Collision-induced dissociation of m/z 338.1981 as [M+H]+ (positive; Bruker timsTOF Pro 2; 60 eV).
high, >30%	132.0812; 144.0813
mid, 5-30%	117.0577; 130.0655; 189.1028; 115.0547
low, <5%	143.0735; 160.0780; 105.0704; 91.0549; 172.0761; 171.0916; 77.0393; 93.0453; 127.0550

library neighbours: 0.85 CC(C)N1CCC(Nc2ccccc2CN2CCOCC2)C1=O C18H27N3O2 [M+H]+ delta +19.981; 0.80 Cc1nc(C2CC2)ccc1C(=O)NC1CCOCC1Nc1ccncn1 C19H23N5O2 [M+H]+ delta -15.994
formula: C19H23N5O
precursor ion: C19H24N5O+
fragments: 189.1028 C11H13N2O+, 160.0780 C10H10NO+, 144.0813 C10H10N+, 143.0735 C10H9N+, 132.0812 C9H10N+, 130.0655 C9H8N+, 117.0577 C8H7N+, 115.0547 C9H7+
smiles: NC(=O)C1CCN(Cc2nnc(C3CC3)n2C2CC2)c2ccccc21
name: 1-[(4,5-dicyclopropyl-4H-1,2,4-triazol-3-yl)methyl]-1,2,3,4-tetrahydroquinoline-4-carboxamide
